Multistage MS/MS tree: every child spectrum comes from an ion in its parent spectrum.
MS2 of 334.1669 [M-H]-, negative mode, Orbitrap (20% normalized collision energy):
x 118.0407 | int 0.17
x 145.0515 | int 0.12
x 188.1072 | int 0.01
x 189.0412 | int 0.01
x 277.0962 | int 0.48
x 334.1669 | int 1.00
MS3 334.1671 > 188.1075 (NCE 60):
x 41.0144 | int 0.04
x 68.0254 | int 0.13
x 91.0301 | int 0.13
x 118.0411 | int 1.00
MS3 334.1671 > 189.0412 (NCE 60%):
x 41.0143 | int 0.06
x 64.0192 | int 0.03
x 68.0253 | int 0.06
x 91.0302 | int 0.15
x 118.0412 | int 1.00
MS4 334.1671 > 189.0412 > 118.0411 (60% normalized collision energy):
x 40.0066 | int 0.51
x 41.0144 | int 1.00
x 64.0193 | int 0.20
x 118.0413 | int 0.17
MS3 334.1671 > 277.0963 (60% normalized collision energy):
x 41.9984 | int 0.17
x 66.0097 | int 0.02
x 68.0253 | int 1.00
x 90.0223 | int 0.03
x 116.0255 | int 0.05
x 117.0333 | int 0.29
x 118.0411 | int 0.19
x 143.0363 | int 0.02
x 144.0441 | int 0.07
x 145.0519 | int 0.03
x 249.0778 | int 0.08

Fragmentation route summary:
C19H20N5O- -(C7H6N4)-> C12H14NO-
C19H20N5O- -(C4H9)-> C15H11N5O-
Q: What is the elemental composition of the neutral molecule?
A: C19H21N5O
Q: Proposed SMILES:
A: CC(C)(C)C(NC(=O)c1ccnc(-n2cncn2)c1)c1ccccc1
